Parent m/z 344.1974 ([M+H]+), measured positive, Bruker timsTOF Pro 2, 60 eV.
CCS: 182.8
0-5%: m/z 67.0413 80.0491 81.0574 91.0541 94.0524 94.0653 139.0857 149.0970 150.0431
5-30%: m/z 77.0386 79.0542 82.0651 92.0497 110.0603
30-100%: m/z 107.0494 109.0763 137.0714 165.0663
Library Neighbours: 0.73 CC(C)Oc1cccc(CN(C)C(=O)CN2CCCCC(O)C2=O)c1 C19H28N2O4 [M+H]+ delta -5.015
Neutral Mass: 343.1896
Candidate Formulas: C19H25N3O3 (+1.5 ppm), C11H29N5O5S (+3.4 ppm), C11H30ClN7OS (-5.8 ppm); 39 CHNOPSFCl formulas within 10 ppm
Formula: C19H25N3O3
Diagnostic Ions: 77.0386 = phenyl
Smiles: Cc1ccn(C)c(=O)c1NC(=O)N(C)Cc1cccc(OC(C)C)c1
Name: 1-(1,4-dimethyl-2-oxo-1,2-dihydropyridin-3-yl)-3-methyl-3-{[3-(propan-2-yloxy)phenyl]methyl}urea
